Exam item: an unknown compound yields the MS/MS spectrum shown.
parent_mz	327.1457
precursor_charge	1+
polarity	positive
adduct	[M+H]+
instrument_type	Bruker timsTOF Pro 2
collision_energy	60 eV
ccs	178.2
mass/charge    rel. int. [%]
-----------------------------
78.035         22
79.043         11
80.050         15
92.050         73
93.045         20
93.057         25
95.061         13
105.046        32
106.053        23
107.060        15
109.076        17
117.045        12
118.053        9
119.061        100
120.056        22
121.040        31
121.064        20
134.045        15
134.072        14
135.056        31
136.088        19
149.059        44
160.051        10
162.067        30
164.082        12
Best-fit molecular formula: C17H18N4O3. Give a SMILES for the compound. COc1cccc(CNC(=O)Nc2cc(-c3ccco3)nn2C)c1.
